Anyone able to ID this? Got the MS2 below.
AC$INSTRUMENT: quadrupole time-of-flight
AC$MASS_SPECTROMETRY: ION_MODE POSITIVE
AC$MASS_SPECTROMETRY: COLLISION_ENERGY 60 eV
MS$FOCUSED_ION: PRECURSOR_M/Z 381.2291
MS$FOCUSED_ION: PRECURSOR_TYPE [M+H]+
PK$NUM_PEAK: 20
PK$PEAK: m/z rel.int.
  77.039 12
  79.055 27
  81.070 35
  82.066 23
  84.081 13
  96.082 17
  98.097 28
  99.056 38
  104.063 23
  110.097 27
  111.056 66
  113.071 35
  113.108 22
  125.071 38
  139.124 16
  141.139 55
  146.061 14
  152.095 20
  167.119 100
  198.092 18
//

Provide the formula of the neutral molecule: C22H28N4O2. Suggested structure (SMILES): CN1C2CCC1CN(C(=O)NCc1ccc(Cn3ccccc3=O)cc1)CC2.
